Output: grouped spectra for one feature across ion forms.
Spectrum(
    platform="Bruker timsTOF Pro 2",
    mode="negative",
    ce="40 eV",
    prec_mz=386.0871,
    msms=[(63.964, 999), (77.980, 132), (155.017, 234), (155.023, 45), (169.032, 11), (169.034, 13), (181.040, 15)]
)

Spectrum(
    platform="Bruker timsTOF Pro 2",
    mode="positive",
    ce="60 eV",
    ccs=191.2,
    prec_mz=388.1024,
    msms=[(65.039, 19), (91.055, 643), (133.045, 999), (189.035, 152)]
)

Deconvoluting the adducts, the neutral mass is 387.0944 from 386.0871 as [M-H]-, 387.0951 from 388.1024 as [M+H]+.
What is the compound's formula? C20H18FNO4S. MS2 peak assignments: from the [M-H]- precursor, 155.017 C7H7O2S-; 63.964 O2S-. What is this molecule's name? 5-(2-fluorophenyl)-N-(2-phenylmethanesulfonylethyl)furan-2-carboxamide. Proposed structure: O=C(NCCS(=O)(=O)Cc1ccccc1)c1ccc(-c2ccccc2F)o1.
